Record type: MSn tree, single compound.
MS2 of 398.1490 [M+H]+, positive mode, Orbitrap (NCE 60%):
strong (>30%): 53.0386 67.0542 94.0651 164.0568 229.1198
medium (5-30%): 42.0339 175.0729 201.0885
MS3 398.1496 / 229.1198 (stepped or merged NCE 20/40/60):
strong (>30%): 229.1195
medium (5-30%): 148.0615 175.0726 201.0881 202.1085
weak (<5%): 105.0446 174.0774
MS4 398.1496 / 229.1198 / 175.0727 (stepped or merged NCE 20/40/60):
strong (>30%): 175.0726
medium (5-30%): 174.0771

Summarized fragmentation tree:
C19H21ClN7O+, minus C8H8ClNO gives C11H13N6+, minus C4H6 gives C7H7N6+
Which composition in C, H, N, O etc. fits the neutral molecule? C19H20ClN7O
Suggested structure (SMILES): c1(N2CCCC(C(=O)Nc3ccc(C)cc3Cl)C2)ccc(-n2cncn2)nn1
